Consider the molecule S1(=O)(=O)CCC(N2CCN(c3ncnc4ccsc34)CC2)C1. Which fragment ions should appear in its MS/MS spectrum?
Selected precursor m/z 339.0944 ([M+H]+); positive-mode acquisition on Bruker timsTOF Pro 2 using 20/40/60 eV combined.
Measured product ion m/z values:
339.095 ... 100.0% / 178.044 ... 43.2% / 247.102 ... 38.3% / 151.033 ... 21.3% / 204.060 ... 10.4% / 137.017 ... 7.9% / 134.007 ... 2.5% / 164.029 ... 2.1%
CCS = 177.3
